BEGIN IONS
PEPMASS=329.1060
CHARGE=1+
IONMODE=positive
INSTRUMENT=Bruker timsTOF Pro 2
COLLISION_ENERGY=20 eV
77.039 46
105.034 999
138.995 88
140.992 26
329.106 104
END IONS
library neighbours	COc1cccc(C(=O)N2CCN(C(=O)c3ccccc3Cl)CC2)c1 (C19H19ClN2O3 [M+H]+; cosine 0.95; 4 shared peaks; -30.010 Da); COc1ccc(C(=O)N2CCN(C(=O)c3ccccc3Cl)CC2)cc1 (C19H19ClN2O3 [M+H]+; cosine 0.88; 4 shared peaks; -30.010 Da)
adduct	[M+H]+
candidate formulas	C15H20O6S (+2.0 ppm), C18H17ClN2O2 (+2.6 ppm), C10H22Cl2N6S (-5.0 ppm), C15H21ClN2O2S (-7.6 ppm); 71 CHNOPSFCl formulas within 10 ppm
formula	C18H17ClN2O2
fragments	138.995 C7H4ClO+; 105.034 C7H5O+; 77.039 C6H5+
diagnostic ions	105.034 = benzoyl, 77.039 = phenyl
smiles	c1(Cl)cccc(C(=O)N2CCN(C(=O)c3ccccc3)CC2)c1
name	1-benzoyl-4-(3-chlorobenzoyl)piperazine
